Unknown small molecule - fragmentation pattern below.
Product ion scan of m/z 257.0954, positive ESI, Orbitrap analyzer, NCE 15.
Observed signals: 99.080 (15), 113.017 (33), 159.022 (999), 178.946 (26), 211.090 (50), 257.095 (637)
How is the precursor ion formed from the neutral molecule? [M+H]+
Precursor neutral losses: CH2O2 (formic acid (or H2O + CO)) to 211.090
Anyone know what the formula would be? C11H16N2O3S
Structure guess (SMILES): CC(C)(C)CC(=O)Nc1nc(CC(=O)O)cs1
